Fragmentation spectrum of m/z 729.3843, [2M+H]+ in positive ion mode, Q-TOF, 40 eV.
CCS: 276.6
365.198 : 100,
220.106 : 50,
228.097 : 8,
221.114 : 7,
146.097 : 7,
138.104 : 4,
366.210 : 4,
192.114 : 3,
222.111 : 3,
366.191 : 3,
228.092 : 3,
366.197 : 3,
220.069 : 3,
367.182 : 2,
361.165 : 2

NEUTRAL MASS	364.1899
FORMULA	C21H24N4O2
FRAGMENTS	365.198 C21H25N4O2+, 220.106 C11H14N3O2+, 192.114 C10H14N3O+, 146.097 C10H12N+, 138.104 C7H12N3+
SMILES	Cc1c(C2CC2)n[nH]c1NC(=O)C1CC(=O)N(c2ccc3c(c2)CCC3)C1
NAME	N-(3-cyclopropyl-4-methyl-1H-pyrazol-5-yl)-1-(2,3-dihydro-1H-inden-5-yl)-5-oxopyrrolidine-3-carboxamide
